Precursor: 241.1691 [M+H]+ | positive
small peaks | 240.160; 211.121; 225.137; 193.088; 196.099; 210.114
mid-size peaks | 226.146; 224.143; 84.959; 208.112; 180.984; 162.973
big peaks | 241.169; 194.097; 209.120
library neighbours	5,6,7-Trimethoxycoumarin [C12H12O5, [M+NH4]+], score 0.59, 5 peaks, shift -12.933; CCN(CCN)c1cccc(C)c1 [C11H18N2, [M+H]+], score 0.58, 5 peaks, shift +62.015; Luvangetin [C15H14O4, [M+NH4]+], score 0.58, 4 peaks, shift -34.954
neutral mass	240.1626
formula	C16H20N2
fragments	226.146 C15H18N2+; 224.143 C16H18N+; 209.120 C15H15N+; 208.112 C15H14N+; 194.097 C14H12N+
rdbe	8
class	Benzenoids > Benzene and substituted derivatives > Biphenyls and derivatives
name	3,3',5,5'-Tetramethylbenzidine
smiles	Cc1cc(-c2cc(C)c(N)c(C)c2)cc(C)c1N
instrument	Orbitrap ID-X
collision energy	stepped or merged NCE 20/45/60
